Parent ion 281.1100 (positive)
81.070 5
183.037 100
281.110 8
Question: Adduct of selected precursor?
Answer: [M+H]+
Question: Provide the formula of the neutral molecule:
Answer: C14H14F2N2O2
Question: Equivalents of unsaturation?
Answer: 8
Question: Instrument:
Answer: Orbitrap ID-X
Question: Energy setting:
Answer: 30% (normalized)
